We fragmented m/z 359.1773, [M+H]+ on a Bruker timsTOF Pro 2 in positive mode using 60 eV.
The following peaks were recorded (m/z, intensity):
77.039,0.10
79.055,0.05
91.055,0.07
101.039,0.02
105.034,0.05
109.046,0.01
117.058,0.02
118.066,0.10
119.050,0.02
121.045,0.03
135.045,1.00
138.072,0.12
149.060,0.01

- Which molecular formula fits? C20H23FN2O3
- Output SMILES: CN(C)C(CNC(=O)CCc1ccc2c(c1)OCO2)c1cccc(F)c1
